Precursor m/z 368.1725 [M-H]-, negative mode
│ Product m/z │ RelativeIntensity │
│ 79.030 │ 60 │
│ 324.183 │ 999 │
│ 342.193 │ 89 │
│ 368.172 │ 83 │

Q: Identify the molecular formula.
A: C19H23N5O3
Q: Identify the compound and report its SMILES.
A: c1nc(C(=O)O)cnc1C(=O)Nc1ccc(CN2CCN(CC)CC2)cc1
Q: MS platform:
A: Bruker timsTOF Pro 2
Q: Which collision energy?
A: stepped 20/40/60 eV
Q: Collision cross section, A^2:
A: 223.5
